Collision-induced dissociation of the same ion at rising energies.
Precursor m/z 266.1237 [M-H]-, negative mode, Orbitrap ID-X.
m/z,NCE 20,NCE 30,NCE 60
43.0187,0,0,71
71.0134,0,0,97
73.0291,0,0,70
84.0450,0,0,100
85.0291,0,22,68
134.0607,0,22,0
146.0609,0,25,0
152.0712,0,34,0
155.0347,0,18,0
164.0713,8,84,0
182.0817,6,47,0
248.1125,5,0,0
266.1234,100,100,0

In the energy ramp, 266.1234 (C10H20NO7-) starts as the base peak and 84.0450 (C4H6NO-) ends as it.
List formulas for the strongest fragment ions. 182.0817 C9H12NO3-; 155.0347 C7H7O4-; 152.0712 C8H10NO2-; 85.0291 C4H5O2-; 84.0450 C4H6NO-; 73.0291 C3H5O2-; 71.0134 C3H3O2-; 43.0187 C2H3O-. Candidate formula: C10H21NO7. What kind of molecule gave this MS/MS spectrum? Alcohols and polyols. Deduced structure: OCC(CO)NC1CC(O)(CO)C(O)C(O)C1O. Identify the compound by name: voglibose.
